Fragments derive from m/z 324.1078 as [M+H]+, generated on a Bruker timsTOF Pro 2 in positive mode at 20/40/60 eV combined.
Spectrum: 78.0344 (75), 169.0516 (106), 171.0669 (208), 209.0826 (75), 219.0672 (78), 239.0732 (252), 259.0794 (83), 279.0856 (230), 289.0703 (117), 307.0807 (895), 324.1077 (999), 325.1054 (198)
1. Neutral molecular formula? C14H12F3N5O
2. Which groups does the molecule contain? amide, aniline nitrogen, nitrile, pyridine, pyrrolidine, imidazole, trifluoromethyl
3. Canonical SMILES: N#Cc1c(N2CC(C(N)=O)C(C(F)(F)F)C2)nc2ccccn12
4. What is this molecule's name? (3S,4S)-1-{3-cyanoimidazo[1,2-a]pyridin-2-yl}-4-(trifluoromethyl)pyrrolidine-3-carboxamide
